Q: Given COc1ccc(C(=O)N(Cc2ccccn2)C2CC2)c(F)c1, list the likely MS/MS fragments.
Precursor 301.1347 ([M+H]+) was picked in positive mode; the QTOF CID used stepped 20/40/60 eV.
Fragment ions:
LARGE [over 30%]: m/z 153.035 [C8H6FO2+]
MEDIUM [5 to 30%]: m/z 301.135 [C17H18FN2O2+], 110.017 [C6H3FO+], 95.029 [C6H4F+]
SMALL [up to 5%]: m/z 97.045 [C6H6F+], 77.039 [C6H5+]
